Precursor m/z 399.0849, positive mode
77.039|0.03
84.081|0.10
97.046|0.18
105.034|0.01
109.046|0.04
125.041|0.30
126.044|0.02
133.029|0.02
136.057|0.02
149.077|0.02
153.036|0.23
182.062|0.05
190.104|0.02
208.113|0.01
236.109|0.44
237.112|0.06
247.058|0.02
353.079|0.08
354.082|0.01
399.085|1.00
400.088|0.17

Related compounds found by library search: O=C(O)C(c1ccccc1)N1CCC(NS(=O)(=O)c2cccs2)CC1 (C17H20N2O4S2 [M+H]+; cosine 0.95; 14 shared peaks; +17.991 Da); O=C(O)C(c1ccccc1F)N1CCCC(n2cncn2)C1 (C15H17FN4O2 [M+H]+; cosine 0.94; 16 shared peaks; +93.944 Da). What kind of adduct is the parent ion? [M+H]+. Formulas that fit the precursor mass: C17H19FN2O4S2 (+1.5 ppm), C15H23ClO8S (-6.5 ppm), C28H11FO2 (+8.3 ppm), C14H21ClF2N4OS2 (-9.3 ppm); 229 CHNOPSFCl formulas within 10 ppm. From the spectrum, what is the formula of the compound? C17H19FN2O4S2. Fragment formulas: 236.109 C13H15FNO2+; 153.036 C8H6FO2+; 125.041 C7H6FO+; 97.046 C6H6F+; 84.081 C5H10N+. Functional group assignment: carboxylic acid, tertiary amine, sulfonamide, benzene ring, piperidine, thiophene, aryl fluoride. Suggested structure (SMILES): O=C(O)C(c1ccccc1F)N1CCC(NS(=O)(=O)c2cccs2)CC1. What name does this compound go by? 2-(2-fluorophenyl)-2-[4-(thiophene-2-sulfonamido)piperidin-1-yl]acetic acid. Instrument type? Bruker timsTOF Pro 2. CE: stepped 20/40/60 eV. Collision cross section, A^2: 186.2.
